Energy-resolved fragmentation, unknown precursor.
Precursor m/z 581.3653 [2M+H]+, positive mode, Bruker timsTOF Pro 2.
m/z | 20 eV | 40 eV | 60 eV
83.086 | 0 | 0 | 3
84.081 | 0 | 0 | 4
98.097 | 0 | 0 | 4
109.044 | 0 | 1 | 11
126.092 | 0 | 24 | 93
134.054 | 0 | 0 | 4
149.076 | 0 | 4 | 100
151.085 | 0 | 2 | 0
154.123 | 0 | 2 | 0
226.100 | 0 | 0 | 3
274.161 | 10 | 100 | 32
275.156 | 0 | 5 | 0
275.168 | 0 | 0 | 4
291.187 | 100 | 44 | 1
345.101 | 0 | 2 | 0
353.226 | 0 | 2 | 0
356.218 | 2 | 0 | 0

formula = C17H23FN2O
smiles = Fc1cccc(C2CC(NC3CCC(=O)NC3(C)C)C2)c1
